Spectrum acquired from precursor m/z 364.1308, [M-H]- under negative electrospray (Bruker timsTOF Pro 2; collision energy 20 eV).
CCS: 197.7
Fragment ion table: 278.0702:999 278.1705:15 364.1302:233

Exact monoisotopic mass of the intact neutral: 365.1376. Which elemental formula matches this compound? C20H19N3O4. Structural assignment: CN(C)C(=O)COc1ccc(NC(=O)c2cc3ccccc3c(=O)[nH]2)cc1.
